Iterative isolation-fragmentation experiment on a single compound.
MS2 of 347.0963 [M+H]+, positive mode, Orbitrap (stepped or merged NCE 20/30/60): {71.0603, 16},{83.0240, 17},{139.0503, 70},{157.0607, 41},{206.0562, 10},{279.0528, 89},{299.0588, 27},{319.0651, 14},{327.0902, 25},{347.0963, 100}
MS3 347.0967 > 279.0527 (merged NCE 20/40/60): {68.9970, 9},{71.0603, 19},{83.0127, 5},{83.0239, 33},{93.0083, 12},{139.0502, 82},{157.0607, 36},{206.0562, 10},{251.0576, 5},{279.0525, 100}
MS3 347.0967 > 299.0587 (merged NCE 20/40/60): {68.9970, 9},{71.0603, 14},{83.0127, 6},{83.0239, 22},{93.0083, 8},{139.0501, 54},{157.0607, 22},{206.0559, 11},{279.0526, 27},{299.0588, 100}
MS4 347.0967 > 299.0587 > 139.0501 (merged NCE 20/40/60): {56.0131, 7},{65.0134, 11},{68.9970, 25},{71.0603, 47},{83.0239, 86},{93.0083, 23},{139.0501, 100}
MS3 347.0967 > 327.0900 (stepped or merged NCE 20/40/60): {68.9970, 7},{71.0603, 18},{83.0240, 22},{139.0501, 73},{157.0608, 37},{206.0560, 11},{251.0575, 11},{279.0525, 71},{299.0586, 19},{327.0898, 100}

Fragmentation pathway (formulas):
C13H14F3N4O4+ -(C2H6F2)-> C11H8FN4O4+
C13H14F3N4O4+ -(C2H5F)-> C11H9F2N4O4+ -(C5H2F2N2O2)-> C6H7N2O2+
C13H14F3N4O4+ -(FH)-> C13H13F2N4O4+
Proposed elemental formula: C13H13F3N4O4
SMILES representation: CCOC(=O)c1cnn(-c2nc(OC)cc(OC)n2)c1C(F)(F)F
